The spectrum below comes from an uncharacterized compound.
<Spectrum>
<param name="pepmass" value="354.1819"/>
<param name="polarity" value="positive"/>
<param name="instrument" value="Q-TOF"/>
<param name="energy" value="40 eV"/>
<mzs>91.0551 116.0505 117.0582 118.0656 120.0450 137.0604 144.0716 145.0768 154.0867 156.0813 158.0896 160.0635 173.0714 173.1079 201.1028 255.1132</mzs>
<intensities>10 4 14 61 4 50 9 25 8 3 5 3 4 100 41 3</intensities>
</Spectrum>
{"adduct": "[M+H]+", "formula": "C20H23N3O3", "smiles": "CCc1oc(C(=O)NC2CC(=O)N(C3CC3)C2c2cccnc2)cc1C"}
